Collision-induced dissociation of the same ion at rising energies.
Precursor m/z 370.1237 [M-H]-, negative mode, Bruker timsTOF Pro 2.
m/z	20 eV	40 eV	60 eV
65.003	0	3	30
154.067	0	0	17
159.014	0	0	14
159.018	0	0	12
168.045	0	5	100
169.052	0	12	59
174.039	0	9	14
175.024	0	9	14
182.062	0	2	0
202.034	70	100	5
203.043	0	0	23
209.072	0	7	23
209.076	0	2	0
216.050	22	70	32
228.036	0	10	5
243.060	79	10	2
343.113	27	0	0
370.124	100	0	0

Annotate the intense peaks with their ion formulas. 343.113 C18H19N2O3S-; 243.060 C13H11N2OS-; 65.003 C4HO-
Empirical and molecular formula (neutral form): C19H21N3O3S
Molecular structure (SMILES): Cc1cc(-c2cc(C(=O)NCC3CCCO3)c3c(C)noc3n2)c(C)s1
